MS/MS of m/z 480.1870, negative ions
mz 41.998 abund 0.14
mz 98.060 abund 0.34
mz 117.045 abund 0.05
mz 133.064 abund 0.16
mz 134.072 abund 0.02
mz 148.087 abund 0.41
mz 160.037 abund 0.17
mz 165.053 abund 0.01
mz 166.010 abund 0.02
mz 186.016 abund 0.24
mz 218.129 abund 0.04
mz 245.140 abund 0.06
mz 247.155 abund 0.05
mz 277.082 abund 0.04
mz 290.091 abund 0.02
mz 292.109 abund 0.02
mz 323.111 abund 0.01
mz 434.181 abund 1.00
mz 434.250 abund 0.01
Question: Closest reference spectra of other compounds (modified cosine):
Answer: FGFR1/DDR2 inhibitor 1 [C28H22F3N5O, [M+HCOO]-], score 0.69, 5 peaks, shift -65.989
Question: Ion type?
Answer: [M+HCOO]-
Question: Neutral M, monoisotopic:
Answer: 435.1882
Question: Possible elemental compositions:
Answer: C20H31F2NO5S (-0.7 ppm), C21H24F3N5O2 (+1.3 ppm), C14H35FN5O3PS2 (-3.4 ppm); 72 CHNOPSFCl formulas within 5 ppm
Question: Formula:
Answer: C21H24F3N5O2
Question: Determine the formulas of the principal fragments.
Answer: 434.181 C21H23F3N5O2-, 247.155 C13H19N4O-, 218.129 C12H16N3O-, 117.045 C7H5N2-, 98.060 C5H8NO-, 41.998 CNO-
Question: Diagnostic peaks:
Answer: 41.998 = cyanate
Question: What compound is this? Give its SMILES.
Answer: Cn1c(CNC(=O)C2CCC2)nc2c1CN(C(=O)Nc1ccc(C(F)(F)F)cc1)CC2
Question: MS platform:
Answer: Orbitrap ID-X
Question: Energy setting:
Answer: NCE 15/20/60 merged
